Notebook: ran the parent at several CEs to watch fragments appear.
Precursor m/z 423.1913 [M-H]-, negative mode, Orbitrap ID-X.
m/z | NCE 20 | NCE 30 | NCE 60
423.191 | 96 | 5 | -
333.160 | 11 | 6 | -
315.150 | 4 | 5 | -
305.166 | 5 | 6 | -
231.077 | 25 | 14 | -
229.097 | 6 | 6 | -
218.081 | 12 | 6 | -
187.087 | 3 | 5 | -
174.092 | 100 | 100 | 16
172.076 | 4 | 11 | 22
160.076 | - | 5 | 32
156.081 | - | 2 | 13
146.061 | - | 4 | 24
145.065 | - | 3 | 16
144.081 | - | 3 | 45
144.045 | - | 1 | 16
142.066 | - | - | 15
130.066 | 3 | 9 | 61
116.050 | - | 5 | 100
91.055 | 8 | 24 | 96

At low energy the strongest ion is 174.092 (C11H12NO-), but at high energy 116.050 (C8H6N-) outgrows it.
Question: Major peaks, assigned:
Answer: 333.160 C21H21N2O2-, 231.077 C12H11N2O3-, 218.081 C12H12NO3-, 174.092 C11H12NO-, 172.076 C11H10NO-, 160.076 C10H10NO-, 156.081 C11H10N-, 146.061 C9H8NO-
Question: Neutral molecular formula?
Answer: C24H28N2O5
Question: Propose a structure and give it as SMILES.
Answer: c1cccc(CCC(NC2CCc3ccccc3N(CC(=O)O)C2=O)C(=O)OCC)c1
Question: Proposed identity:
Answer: benazepril
